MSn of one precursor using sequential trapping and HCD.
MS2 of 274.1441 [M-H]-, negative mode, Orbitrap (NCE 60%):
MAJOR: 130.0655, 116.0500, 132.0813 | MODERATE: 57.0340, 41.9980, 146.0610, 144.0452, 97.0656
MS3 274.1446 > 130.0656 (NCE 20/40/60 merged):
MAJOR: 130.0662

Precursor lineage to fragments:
C16H20NO3- -(C7H12O3)-> C9H8N-
Formula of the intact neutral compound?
C16H21NO3
Can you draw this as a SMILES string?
C(=O)(O)CC1CN(C(=O)CC(C)(C)C)c2ccccc21
